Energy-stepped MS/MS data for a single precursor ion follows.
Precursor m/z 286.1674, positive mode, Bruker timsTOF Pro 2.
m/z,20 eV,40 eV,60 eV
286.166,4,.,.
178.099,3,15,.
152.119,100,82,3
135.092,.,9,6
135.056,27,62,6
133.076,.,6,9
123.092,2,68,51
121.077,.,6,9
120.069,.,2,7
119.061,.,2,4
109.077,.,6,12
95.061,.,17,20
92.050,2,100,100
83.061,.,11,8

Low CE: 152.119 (C8H14N3+) most intense. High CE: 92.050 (C6H6N+) most intense.
ADDUCT	[M+H]+
FRAGMENTS	178.099 C9H12N3O+; 152.119 C8H14N3+; 135.056 C7H7N2O+; 123.092 C7H11N2+; 109.077 C6H9N2+; 95.061 C5H7N2+; 92.050 C6H6N+; 83.061 C4H7N2+
FORMULA	C15H19N5O
SMILES	C1CN(C(=O)NCc2ccccn2)CC1c1nccn1C
